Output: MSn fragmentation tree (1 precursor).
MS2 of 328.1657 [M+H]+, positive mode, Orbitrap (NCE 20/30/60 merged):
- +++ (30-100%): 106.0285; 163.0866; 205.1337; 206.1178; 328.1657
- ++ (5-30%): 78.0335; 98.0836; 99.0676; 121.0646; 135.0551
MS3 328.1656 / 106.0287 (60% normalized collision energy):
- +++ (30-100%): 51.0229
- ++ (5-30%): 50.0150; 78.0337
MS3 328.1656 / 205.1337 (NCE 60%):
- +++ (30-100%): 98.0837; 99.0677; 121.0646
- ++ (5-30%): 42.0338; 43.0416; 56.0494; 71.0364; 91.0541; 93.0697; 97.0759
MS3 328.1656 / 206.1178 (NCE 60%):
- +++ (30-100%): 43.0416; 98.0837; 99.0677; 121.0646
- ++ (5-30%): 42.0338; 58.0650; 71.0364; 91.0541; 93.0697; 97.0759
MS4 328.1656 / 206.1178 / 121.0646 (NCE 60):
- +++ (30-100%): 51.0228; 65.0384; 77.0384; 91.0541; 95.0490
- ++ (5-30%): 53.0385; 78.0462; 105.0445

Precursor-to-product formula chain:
C18H22N3O3+, minus C12H18N2O2 gives C6H4NO+
C18H22N3O3+, minus C6H5NO2 gives C12H17N2O+
C18H22N3O3+, minus C6H6N2O gives C12H16NO2+, minus C4H7NO gives C8H9O+
Based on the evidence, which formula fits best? C18H21N3O3
Structural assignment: c1(C(=O)NCCCNC(=O)COc2ccc(C)cc2)cccnc1
